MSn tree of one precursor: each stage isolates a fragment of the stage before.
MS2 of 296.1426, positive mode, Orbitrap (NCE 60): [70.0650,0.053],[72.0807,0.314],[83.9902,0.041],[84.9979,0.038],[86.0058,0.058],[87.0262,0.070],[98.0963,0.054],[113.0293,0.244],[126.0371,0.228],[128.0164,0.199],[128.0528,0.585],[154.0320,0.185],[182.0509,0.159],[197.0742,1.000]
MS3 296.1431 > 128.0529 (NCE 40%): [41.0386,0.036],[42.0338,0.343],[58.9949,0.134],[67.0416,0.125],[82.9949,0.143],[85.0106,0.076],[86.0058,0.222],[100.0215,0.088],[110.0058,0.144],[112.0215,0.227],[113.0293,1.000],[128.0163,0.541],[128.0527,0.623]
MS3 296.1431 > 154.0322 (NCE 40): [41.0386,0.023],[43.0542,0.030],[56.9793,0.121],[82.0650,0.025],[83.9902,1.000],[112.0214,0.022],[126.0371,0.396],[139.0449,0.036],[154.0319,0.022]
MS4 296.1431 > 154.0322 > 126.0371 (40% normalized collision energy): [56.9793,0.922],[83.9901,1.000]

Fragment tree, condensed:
C14H22N3O2S+ -(C8H12N2O2)-> C6H10NS+
C14H22N3O2S+ -(C7H14N2O)-> C7H8NOS+ -(CO)-> C6H8NS+
Adduct: [M+H]+
Formula: C14H21N3O2S
Smiles: CC(NC(=O)c1cnc(C(C)C)s1)C(=O)N1CCCC1
